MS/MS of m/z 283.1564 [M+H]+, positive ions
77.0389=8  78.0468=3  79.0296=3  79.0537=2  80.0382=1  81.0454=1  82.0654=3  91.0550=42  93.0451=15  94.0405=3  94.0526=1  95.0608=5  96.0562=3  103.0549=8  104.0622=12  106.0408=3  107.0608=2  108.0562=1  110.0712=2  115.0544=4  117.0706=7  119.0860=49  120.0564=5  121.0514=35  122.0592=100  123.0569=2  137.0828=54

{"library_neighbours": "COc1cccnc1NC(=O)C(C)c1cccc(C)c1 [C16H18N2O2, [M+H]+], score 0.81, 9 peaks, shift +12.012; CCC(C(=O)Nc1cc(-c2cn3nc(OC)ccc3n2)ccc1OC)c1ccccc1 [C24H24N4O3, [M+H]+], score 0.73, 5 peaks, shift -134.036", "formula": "C16H18N4O", "precursor_ion": "C16H19N4O+", "smiles": "Cc1ccc(CC(=O)Nc2c(C#N)c(C)nn2C)cc1C", "instrument": "Bruker timsTOF Pro 2", "collision_energy": "60 eV", "ccs": "170.2"}
